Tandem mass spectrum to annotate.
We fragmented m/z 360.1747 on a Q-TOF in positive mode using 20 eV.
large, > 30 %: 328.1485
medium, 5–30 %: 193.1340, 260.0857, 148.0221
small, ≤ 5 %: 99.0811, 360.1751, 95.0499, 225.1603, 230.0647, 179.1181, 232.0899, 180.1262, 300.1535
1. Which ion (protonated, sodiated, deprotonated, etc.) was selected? [M+H]+
2. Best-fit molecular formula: C19H25N3O2S
3. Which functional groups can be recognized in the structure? amide; methoxy; tertiary amine; benzene ring; piperazine; thiazole
4. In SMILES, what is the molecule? COC(C)(C(=O)N1CCN(Cc2nc3ccccc3s2)CC1)C1CC1
5. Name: 1-{4-[(1,3-benzothiazol-2-yl)methyl]piperazin-1-yl}-2-cyclopropyl-2-methoxypropan-1-one
